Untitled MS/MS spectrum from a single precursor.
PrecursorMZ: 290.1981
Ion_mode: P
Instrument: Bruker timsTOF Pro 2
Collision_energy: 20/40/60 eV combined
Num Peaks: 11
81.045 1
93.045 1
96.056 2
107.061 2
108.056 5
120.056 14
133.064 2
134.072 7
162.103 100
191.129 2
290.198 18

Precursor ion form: [M+H]+. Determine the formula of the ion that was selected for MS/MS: C15H24N5O+. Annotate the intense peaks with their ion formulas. 162.103 C9H12N3+; 134.072 C7H8N3+; 120.056 C6H6N3+; 108.056 C5H6N3+. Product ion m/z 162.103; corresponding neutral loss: C6H12N2O. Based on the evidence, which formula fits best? C15H23N5O. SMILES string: O=C(CNCC1CCCN1c1cccnn1)NCC1CC1.
